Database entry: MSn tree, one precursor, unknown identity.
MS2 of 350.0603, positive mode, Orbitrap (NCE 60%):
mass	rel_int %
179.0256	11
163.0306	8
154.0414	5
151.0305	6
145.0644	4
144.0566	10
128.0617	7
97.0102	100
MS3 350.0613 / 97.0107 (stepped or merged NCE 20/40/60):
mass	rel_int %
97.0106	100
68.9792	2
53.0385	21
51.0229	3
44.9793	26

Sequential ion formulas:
C17H17ClNO3S+, minus C12H12ClNO3 gives C5H5S+
Q: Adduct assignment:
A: [M+H]+
Q: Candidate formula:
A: C17H16ClNO3S
Q: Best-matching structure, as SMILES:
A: O=C(O)C1CN(C(=O)Cc2ccsc2)CC1c1ccc(Cl)cc1
